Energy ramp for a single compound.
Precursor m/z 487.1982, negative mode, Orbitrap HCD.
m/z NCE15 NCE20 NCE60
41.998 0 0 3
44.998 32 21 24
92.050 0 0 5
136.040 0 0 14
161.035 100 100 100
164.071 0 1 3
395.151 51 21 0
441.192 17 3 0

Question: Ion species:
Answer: [M+HCOO]-
Question: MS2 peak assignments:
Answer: 441.192 C26H25N4O3-, 395.151 C24H19N4O2-, 44.998 CHO2-
Question: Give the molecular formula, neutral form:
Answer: C26H26N4O3
Question: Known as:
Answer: ETHYL 2-({[2-(1-METHYL-1H-INDOL-3-YL)-2-(PYRIDIN-3-YL)ETHYL]CARBAMOYL}AMINO)BENZOATE
Question: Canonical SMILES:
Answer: CCOC(=O)c1ccccc1NC(=O)NCC(c1cccnc1)c1cn(C)c2ccccc12
